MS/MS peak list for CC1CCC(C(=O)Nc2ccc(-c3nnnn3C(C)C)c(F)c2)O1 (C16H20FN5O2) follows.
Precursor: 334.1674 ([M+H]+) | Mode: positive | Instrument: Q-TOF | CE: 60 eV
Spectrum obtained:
#1 m/z 85.0655 I 17.3 (C5H9O+)
#2 m/z 90.0349 I 6.6
#3 m/z 108.0248 I 3.1 (C6H3FN+)
#4 m/z 110.0412 I 3.2 (C6H5FN+)
#5 m/z 111.0488 I 11.4 (C6H6FN+)
#6 m/z 117.0459 I 25.3
#7 m/z 123.0363 I 3.2
#8 m/z 125.0519 I 3.1
#9 m/z 132.0572 I 2.6
#10 m/z 137.0519 I 100.0
#11 m/z 150.0477 I 7.4
#12 m/z 151.0552 I 4.0
#13 m/z 152.0625 I 2.9
#14 m/z 162.0474 I 14.1
#15 m/z 163.0310 I 5.3
#16 m/z 180.0695 I 16.2 (C7H7FN5+)
#17 m/z 206.0479 I 2.7 (C8H5FN5O+)
